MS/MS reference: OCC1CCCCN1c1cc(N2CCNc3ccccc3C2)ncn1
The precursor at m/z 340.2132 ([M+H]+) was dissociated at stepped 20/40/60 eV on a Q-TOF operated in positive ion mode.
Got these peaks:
{"mz": [81.0705, 117.0579, 130.0659, 132.0813, 161.0831, 183.0800, 191.1293, 198.1032, 199.1008, 203.1295, 209.1404, 215.1296, 233.1407, 296.1761, 322.2028, 340.2144],
 "intensity": [3, 10, 4, 15, 2, 3, 4, 10, 3, 3, 12, 3, 2, 2, 4, 100]}
